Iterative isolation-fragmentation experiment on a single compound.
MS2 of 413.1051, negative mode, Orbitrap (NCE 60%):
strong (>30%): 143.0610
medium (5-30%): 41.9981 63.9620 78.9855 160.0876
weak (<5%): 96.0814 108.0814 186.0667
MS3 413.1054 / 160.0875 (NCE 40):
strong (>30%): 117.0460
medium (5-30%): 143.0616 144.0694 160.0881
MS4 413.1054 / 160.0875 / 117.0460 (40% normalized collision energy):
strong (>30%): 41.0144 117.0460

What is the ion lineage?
C17H22ClN4O4S-, minus C8H12ClNO4S gives C9H10N3-, minus C2H5N gives C7H5N2-
Question: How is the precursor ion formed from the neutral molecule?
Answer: [M+Cl]-
Question: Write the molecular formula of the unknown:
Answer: C17H22N4O4S
Question: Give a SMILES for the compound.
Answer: CC(NC(=O)N1CCOC2(CCS(=O)(=O)C2)C1)c1nc2ccccc2[nH]1
